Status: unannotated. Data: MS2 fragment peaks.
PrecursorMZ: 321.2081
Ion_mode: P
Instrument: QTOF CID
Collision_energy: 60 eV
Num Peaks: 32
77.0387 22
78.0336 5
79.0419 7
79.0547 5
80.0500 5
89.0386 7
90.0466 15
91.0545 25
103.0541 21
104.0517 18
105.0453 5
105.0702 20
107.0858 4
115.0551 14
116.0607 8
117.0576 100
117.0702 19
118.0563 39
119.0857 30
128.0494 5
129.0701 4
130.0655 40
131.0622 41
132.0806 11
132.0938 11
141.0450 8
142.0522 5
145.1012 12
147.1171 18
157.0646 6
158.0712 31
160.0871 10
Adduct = [M+H]+
Formula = C20H24N4
Smiles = Cc1cc(C)c(CCNCc2c[nH]nc2-c2cccnc2)c(C)c1
